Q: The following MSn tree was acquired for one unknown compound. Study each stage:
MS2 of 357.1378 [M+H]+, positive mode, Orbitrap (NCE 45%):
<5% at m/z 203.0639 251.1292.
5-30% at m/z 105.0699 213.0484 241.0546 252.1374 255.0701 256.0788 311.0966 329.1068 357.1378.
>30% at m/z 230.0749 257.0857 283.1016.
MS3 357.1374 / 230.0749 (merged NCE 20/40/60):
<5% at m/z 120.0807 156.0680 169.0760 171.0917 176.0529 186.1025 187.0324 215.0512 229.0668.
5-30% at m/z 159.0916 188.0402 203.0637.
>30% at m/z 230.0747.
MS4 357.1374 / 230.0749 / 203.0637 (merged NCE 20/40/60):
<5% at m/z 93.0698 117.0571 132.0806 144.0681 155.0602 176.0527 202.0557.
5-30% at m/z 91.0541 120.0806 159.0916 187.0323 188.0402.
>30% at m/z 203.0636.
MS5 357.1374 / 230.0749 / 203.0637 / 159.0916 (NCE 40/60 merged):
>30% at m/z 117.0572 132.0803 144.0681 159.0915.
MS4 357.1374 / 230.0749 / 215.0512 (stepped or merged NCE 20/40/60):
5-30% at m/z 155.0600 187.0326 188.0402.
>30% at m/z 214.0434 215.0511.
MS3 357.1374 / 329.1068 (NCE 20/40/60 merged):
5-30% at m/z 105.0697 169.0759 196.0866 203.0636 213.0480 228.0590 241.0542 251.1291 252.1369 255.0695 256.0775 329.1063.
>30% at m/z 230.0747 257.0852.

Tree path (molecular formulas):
C18H21N4O2S+, minus C2H4 gives C16H17N4O2S+
What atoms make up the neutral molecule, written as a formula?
C18H20N4O2S
Any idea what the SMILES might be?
CCOC(=O)C(C)Sc1ncnc2c1cnn2-c1ccc(C)cc1C
